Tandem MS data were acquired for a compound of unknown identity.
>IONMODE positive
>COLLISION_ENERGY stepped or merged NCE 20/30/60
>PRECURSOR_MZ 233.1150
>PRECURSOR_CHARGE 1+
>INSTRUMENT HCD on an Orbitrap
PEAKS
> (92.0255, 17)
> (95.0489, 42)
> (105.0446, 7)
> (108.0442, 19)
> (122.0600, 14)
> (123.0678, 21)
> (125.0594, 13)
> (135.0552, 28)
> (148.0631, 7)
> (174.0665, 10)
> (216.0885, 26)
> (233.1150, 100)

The [M+H]+ assignment implies a neutral mass of 233.1150 - 1.0073 = 232.1077 Da.
With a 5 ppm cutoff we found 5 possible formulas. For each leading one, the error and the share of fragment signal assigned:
C12H15F3O +1.0 ppm, 29%
C10H12N6O +2.0 ppm, 94%
C7H13FN6O2 -2.9 ppm, 83%
The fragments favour C10H12N6O (+2.0 ppm; RDBE 8).
Fragment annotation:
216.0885 C10H10N5O+, loss of ammonia (H3N)
135.0552 C7H7N2O+, loss of C3H6N4
105.0446 C6H5N2+, loss of C4H8N4O
95.0489 C6H7O+, loss of C4H6N6
92.0255 C6H4O+, loss of C4H9N6
Pretty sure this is COc1ccc(N=Nc2c(N)n[nH]c2N)cc1 - formula checks out as C10H12N6O.
